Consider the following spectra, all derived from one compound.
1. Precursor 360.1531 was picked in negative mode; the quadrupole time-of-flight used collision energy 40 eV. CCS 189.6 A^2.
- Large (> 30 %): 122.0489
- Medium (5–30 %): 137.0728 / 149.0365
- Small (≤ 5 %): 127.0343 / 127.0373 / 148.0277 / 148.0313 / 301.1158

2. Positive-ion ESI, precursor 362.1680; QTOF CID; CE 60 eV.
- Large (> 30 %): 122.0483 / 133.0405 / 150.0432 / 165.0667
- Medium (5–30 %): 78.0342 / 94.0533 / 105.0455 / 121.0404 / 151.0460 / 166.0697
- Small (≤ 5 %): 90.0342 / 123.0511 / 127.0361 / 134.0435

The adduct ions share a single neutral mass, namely 361.1604 from 360.1531 as [M-H]-; 361.1607 from 362.1680 as [M+H]+.
Write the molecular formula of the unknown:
C19H21F2N3O2
Product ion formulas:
from the [M-H]- precursor, 149.0365 C7H5N2O2-, 127.0373 C7H5F2-, 122.0489 C6H6N2O-
Give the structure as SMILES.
COc1ccc(NC(=O)N2CCCC(c3cc(F)ccc3F)C2)c(C)n1
